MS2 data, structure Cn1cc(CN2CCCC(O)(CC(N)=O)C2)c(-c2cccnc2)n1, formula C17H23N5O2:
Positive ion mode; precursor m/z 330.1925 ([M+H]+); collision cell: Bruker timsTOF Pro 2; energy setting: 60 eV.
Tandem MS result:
strong (>30%): 131.061 [C8H7N2+] 143.061 [C9H7N2+] 157.064 105.045 [C6H5N2+]
medium (5-30%): 142.053 [C9H6N2+] 145.076 [C9H9N2+] 172.088 [C10H10N3+] 156.059
